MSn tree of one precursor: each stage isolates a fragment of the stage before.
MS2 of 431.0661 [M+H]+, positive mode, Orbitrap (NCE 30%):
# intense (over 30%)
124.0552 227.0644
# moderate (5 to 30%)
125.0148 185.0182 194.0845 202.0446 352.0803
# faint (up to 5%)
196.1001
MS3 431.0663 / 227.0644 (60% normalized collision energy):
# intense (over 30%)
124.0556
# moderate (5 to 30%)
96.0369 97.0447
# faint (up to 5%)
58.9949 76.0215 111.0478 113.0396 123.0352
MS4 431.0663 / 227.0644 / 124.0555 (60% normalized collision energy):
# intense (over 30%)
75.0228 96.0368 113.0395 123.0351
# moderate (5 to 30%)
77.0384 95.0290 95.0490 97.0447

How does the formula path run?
C18H21ClFN2O3S2+, minus C8H9ClO2S gives C10H12FN2OS+, minus C3H5NOS gives C7H7FN+
Q: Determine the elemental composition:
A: C18H20ClFN2O3S2
Q: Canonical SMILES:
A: c1cc(F)ccc1N(CC(=O)NCCSCc1cccc(Cl)c1)S(C)(=O)=O
